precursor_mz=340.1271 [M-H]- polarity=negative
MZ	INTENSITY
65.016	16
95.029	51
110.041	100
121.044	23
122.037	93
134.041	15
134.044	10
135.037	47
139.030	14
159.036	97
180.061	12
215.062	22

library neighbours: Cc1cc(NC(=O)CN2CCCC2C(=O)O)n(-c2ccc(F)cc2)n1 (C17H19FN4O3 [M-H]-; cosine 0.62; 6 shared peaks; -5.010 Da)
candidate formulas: C14H23N5OS2 (-0.1 ppm), C19H17F2N3O (+1.2 ppm), C14H17F6N3 (+5.0 ppm), C13H28ClN3OS2 (-5.4 ppm); 56 CHNOPSFCl formulas within 10 ppm
formula: C19H17F2N3O
precursor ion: C19H16F2N3O-
fragments: 159.036 C9H4FN2-; 122.037 C5H4N3O-; 95.029 C6H4F-
smiles: Cc1cc(NC(=O)CCc2ccc(F)cc2)n(-c2ccc(F)cc2)n1
name: 3-(4-fluorophenyl)-N-[1-(4-fluorophenyl)-3-methyl-1H-pyrazol-5-yl]propanamide
instrument: Bruker timsTOF Pro 2
collision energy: 60 eV
ccs: 183.2
